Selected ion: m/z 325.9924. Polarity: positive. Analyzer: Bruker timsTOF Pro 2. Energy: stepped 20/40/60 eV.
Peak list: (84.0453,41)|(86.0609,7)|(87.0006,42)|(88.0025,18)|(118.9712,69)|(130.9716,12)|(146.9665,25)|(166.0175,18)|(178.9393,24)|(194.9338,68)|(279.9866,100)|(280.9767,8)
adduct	[M+H]+
formula	C10H12ClNO5S2
name	4-[(5-chloro-4-methylthiophen-2-yl)sulfonyl]morpholine-2-carboxylic acid
smiles	c1(C)cc(S(=O)(=O)N2CCOC(C(=O)O)C2)sc1Cl
